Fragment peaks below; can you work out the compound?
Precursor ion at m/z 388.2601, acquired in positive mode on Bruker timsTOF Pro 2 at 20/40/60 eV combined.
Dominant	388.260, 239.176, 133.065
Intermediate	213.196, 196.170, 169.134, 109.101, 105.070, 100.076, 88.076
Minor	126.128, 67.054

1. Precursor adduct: [M+H]+
2. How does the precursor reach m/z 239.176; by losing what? C9H11NO
3. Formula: C22H33N3O3
4. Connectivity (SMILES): O=C(NCC1(CN2CCOCC2)CCCCC1)NC1CCc2c(O)cccc21
